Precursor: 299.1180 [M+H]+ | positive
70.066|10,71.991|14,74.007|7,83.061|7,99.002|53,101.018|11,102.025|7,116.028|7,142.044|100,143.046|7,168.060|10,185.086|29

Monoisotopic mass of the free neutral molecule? 298.1100. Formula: C12H18N4O3S. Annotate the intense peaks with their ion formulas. 185.086 C7H13N4S+; 142.044 C5H8N3S+; 99.002 C3H3N2S+. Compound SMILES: Cc1nnc(N2CCN(C(=O)OC3CCOC3)CC2)s1. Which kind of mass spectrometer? Bruker timsTOF Pro 2. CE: 60 eV. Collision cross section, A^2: 161.4.
